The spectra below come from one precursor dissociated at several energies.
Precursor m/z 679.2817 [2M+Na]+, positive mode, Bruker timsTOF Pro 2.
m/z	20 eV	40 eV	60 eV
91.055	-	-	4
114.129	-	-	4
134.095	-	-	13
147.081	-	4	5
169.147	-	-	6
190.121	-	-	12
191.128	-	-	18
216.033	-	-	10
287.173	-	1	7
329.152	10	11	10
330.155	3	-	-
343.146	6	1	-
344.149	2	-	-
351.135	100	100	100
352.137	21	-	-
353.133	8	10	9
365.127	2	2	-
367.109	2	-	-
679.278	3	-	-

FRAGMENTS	351.135 C15H24N2NaO4S+; 216.033 C8H10NO4S+; 190.121 C10H17NNaO+; 134.095 C7H13NNa+
FORMULA	C15H24N2O4S
SMILES	Cc1cc(CS(=O)(=O)C(C)C(=O)N2CC(C)CC(C)C2)no1
